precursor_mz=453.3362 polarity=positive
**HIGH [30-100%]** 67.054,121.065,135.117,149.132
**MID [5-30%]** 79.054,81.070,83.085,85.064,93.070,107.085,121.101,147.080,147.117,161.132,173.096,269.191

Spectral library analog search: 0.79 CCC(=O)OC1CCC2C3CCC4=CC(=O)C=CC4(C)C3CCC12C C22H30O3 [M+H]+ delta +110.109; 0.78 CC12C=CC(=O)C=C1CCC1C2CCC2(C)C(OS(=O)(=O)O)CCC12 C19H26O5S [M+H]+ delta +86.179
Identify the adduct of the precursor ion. [M+H]+
Molecule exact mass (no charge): 452.3290
Candidate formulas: C30H44O3 (-0.3 ppm), C22H48N2O5S (+1.2 ppm), C18H39F3N10 (-4.9 ppm); 20 CHNOPSFCl formulas within 5 ppm
Molecular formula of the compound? C30H44O3
Substructure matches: ester, ketone, long alkyl chain, steroid-type tetracycle
What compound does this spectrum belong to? Boldenone undecylenate
SMILES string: C=CCCCCCCCCC(=O)OC1CCC2C3CCC4=CC(=O)C=CC4(C)C3CCC12C
Which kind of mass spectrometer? Orbitrap ID-X
Energy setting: 30% (normalized)
